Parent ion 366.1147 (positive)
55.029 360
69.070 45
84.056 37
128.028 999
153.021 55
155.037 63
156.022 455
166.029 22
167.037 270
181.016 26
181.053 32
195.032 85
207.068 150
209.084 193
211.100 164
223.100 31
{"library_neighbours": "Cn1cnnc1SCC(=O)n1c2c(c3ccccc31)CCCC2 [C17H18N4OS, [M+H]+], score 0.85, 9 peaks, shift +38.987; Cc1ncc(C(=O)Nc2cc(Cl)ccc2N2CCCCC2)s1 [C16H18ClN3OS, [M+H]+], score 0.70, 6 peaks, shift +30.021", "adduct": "[M+H]+", "formula": "C16H20ClN5OS", "fragments": "156.022 C5H6N3OS+, 84.056 C3H6N3+, 69.070 C5H9+", "rdbe": "9", "groups": "amide, aniline nitrogen, thioether, benzene ring, piperidine, aryl chloride", "smiles": "Cn1cnnc1NC(=O)CSc1cccc(Cl)c1N1CCCCC1", "name": "2-{[3-chloro-2-(1-piperidinyl)phenyl]sulfanyl}-N-(4-methyl-4H-1,2,4-triazol-3-yl)acetamide", "instrument": "Orbitrap ID-X", "collision_energy": "NCE 60"}
